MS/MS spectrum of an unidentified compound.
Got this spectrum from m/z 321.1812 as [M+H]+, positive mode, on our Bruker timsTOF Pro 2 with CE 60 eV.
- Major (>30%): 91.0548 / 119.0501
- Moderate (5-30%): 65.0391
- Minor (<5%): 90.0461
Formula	C17H24N2O4
Smiles	COCC1(C(=O)O)CCCN1Cc1cccc(C(=O)N(C)C)c1
